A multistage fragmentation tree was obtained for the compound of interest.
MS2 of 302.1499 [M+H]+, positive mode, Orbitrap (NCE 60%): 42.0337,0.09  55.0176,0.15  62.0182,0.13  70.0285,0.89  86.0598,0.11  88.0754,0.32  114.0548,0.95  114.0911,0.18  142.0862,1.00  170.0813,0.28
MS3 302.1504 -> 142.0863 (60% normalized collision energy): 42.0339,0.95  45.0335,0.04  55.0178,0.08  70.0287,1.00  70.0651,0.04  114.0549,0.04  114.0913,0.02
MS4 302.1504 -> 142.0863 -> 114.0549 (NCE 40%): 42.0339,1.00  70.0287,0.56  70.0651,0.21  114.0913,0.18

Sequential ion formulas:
C16H20N3O3+ -(C9H8N2O)-> C7H12NO2+ -(C2H4)-> C5H8NO2+
Determine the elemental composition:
C16H19N3O3
Proposed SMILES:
O1CCN(C(=O)CCc2nc(-c3ccccc3C)no2)CC1
